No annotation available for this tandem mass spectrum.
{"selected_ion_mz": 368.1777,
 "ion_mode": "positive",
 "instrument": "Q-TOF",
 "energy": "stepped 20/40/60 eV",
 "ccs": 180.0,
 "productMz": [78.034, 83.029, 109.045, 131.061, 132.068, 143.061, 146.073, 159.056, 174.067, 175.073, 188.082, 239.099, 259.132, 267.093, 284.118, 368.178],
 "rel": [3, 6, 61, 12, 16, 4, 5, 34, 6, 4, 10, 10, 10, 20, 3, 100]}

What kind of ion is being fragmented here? [M+H]+. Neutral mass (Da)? 367.1696. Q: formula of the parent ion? C21H23FN3O2+. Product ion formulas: 267.093 C16H12FN2O+, 259.132 C14H17N3O2+, 174.067 C9H8N3O+, 132.068 C8H8N2+, 109.045 C7H6F+. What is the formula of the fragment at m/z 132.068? C8H8N2+. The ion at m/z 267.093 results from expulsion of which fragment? C5H11NO. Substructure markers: 109.045 = fluorobenzyl. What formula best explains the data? C21H22FN3O2. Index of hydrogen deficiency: 12. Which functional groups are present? tertiary amine; benzene ring; pyridine; pyrimidine; aryl fluoride. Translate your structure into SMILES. O=c1cc(CN(Cc2cccc(F)c2)CC2CCCO2)nc2ccccn12. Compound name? 2-({[(3-fluorophenyl)methyl][(oxolan-2-yl)methyl]amino}methyl)-4H-pyrido[1,2-a]pyrimidin-4-one.
